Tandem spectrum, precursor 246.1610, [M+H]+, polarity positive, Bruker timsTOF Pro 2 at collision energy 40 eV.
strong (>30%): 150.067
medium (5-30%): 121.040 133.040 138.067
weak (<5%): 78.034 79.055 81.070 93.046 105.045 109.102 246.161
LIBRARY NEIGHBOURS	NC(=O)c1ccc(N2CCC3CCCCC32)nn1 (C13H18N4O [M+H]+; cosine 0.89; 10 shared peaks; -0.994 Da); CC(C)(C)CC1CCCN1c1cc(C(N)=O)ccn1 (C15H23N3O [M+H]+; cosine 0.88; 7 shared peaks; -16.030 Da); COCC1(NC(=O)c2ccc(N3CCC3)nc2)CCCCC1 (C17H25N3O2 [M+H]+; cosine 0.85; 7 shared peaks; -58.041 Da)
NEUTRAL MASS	245.1528
FORMULA	C14H19N3O
GROUPS	amide; pyridine; pyrrolidine
SMILES	NC(=O)c1ccnc(N2CCC3CCCCC32)c1
